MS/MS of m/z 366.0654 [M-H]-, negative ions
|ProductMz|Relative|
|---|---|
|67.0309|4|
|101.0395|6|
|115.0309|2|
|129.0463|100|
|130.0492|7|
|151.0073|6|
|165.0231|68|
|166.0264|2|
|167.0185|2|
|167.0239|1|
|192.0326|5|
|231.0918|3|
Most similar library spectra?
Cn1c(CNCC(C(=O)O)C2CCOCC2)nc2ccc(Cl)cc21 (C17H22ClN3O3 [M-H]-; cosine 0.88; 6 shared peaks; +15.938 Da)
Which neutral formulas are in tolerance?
C19H14ClN3O3 (+0.8 ppm), C8H20F2N5O3PS2 (+3.7 ppm), C17H11ClFN7 (-5.9 ppm), C16H15ClF5NO (-9.7 ppm); 133 CHNOPSFCl formulas within 10 ppm
Best-fit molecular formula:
C19H14ClN3O3
Which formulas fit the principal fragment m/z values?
192.0326 C9H7ClN3-, 101.0395 C8H5-, 67.0309 C3H3N2-
Index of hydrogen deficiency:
14
2D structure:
O=C1OC(C(=O)Nc2cc(Cl)ccc2-n2cccn2)Cc2ccccc21
What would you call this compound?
N-[5-chloro-2-(1H-pyrazol-1-yl)phenyl]-1-oxo-3,4-dihydro-1H-2-benzopyran-3-carboxamide
Instrument:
Bruker timsTOF Pro 2
Which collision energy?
60 eV
CCS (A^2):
181.3
